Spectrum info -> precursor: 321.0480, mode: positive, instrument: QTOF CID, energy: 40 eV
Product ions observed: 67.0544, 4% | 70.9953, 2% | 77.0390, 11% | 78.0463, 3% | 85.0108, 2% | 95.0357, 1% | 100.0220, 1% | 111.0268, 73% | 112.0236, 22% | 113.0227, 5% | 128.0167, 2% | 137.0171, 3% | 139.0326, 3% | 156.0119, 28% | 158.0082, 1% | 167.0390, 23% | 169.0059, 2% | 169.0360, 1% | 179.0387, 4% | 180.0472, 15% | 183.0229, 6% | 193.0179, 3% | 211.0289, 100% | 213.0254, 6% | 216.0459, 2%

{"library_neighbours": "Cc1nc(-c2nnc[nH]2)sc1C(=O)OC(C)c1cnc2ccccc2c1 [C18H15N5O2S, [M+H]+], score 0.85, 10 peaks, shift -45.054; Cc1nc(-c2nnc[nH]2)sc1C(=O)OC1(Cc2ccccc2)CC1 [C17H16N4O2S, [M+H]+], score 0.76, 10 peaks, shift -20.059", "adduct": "[M+H]+", "formula": "C13H12N4O2S2", "precursor_ion": "C13H13N4O2S2+", "fragments": "211.0289 C7H7N4O2S+; 156.0119 C6H6NO2S+; 111.0268 C6H7S+", "smiles": "Cc1nc(-c2nnc[nH]2)sc1C(=O)OCCc1cccs1"}
